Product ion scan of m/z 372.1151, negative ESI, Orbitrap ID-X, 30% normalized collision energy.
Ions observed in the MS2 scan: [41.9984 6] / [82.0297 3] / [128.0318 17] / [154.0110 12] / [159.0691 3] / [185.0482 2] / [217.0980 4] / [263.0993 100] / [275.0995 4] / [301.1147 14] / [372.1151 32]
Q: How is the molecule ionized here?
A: [M-H]-
Q: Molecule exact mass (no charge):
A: 373.1238
Q: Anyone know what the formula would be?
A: C19H17F2N3O3
Q: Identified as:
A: GLP-26
Q: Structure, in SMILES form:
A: C#CCNC(=O)C(=O)c1c(C)c(C(=O)Nc2ccc(F)c(F)c2)n(C)c1C
